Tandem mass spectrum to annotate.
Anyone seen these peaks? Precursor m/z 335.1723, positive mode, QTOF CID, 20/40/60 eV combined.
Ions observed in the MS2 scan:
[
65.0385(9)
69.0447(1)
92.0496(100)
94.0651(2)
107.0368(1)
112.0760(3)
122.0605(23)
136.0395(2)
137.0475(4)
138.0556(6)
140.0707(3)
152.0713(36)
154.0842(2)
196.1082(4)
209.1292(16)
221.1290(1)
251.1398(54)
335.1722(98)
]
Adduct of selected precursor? [M+H]+
Proposed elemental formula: C16H22N4O4
Structure, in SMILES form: COc1ccnc(CN2CC(C)OC(c3nc(C)no3)C2)c1OC
